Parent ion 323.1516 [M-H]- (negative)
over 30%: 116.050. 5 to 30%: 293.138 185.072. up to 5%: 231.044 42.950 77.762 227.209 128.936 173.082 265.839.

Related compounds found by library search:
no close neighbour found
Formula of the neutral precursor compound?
C18H20N4O2
What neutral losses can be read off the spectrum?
CH2O (formaldehyde) to 293.138
Functional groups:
amide, benzene ring, indole, imidazole
Which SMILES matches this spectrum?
Cn1cncc1C1CC(NC(=O)c2cc3ccccc3[nH]2)CCO1
Substance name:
N-[2-(1-methyl-1H-imidazol-5-yl)oxan-4-yl]-1H-indole-2-carboxamide
MS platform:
Bruker timsTOF Pro 2
CE:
40 eV
Collision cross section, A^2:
191.0
